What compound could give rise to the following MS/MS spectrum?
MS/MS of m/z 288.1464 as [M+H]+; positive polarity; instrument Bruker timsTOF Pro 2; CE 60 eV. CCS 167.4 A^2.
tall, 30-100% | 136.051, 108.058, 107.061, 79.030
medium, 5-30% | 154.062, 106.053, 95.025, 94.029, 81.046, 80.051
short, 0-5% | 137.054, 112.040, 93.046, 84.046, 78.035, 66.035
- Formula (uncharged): C14H17N5O2
- Identify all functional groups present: ester; aniline nitrogen; pyrimidine
- Tentative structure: C(C)OC(=O)c1cnc(NC(C)c2cnccn2)nc1C
- Compound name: ethyl 4-methyl-2-{[(1R)-1-(pyrazin-2-yl)ethyl]amino}pyrimidine-5-carboxylate
